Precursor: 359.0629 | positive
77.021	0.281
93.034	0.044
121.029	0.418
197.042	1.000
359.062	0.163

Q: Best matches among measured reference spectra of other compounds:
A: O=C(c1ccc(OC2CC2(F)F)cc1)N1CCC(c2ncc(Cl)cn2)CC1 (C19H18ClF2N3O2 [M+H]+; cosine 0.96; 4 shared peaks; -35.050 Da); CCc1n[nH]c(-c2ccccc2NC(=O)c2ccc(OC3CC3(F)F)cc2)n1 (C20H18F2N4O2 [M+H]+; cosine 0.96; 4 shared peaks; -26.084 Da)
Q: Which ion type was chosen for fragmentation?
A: [M+H]+
Q: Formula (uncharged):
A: C13H12F2N4O4S
Q: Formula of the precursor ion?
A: C13H13F2N4O4S+
Q: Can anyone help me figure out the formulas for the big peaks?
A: 77.021 C3H3F2+
Q: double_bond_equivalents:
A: 9
Q: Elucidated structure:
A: CS(=O)(=O)c1nnc(NC(=O)c2ccc(OC3CC3(F)F)cc2)[nH]1
Q: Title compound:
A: 4-(2,2-difluorocyclopropoxy)-N-(5-methanesulfonyl-4H-1,2,4-triazol-3-yl)benzamide
Q: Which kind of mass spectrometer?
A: Bruker timsTOF Pro 2
Q: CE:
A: stepped 20/40/60 eV
